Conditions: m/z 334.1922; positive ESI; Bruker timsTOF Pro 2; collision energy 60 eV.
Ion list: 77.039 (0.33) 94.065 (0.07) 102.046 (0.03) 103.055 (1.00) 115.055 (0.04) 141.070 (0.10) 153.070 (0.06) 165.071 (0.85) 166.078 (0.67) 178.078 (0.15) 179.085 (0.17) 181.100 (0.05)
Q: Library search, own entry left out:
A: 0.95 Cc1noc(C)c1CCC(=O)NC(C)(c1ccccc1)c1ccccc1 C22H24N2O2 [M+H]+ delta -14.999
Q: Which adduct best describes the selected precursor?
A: [M+H]+
Q: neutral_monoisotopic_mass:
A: 333.1841
Q: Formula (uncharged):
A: C21H23N3O
Q: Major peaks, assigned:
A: 179.085 C14H11+, 103.055 C8H7+, 77.039 C6H5+
Q: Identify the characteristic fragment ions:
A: 77.039 = phenyl
Q: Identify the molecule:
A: 4-cyano-N-(1,2-diphenylethyl)piperidine-1-carboxamide
Q: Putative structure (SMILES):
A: N#CC1CCN(C(=O)NC(Cc2ccccc2)c2ccccc2)CC1
